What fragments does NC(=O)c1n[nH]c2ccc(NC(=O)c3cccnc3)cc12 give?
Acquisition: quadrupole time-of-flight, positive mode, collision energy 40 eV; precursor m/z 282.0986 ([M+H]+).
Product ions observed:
78.035 Th / 0.35 (C5H4N+)
105.038 Th / 0.09
106.030 Th / 1.00 (C6H4NO+)
133.040 Th / 0.07
161.035 Th / 0.29
208.065 Th / 0.17
209.073 Th / 0.22
210.069 Th / 0.07
222.067 Th / 0.10 (C13H8N3O+)
237.077 Th / 0.17 (C13H9N4O+)
263.057 Th / 0.13
265.073 Th / 0.60 (C14H9N4O2+)
CCS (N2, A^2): 162.4
